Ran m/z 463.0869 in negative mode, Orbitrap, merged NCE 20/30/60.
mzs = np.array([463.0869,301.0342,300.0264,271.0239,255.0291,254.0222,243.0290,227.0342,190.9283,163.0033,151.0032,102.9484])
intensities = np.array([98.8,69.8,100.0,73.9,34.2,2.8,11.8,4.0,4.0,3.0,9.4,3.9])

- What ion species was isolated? [M-H]-
- Anyone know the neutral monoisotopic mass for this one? 464.0955
- Candidate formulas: C12H26Cl2N8O3S2 (-1.0 ppm), C16H27Cl2FN2O6S (-2.0 ppm), C21H20O12 (-2.8 ppm); 206 CHNOPSFCl formulas within 5 ppm
- Identify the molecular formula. C21H20O12
- Which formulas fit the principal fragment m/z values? 301.0342 C15H9O7-; 300.0264 C15H8O7-; 271.0239 C14H7O6-; 255.0291 C14H7O5-; 151.0032 C7H3O4-
- Class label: Flavonoid glycosides
- NPClassifier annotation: Shikimates and Phenylpropanoids / Flavonoids / Flavonols
- In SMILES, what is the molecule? O=c1c(OC2OC(CO)C(O)C(O)C2O)c(-c2ccc(O)c(O)c2)oc2cc(O)cc(O)c12
